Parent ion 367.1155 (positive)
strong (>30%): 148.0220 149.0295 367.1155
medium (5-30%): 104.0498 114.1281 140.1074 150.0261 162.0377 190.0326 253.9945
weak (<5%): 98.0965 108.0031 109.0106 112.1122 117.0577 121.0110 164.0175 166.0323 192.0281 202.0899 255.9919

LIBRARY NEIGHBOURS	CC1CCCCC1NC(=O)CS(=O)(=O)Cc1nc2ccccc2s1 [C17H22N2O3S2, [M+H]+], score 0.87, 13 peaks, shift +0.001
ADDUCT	[M+H]+
FORMULA	C17H22N2O3S2
PRECURSOR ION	C17H23N2O3S2+
FRAGMENTS	253.9945 C10H8NO3S2+; 202.0899 C9H16NO2S+; 149.0295 C8H7NS+; 148.0220 C8H6NS+; 140.1074 C8H14NO+; 114.1281 C7H16N+
SMILES	O=C(CS(=O)(=O)Cc1nc2ccccc2s1)N1CCCCCCC1
INSTRUMENT	Bruker timsTOF Pro 2
COLLISION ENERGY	stepped 20/40/60 eV
CCS	182.0
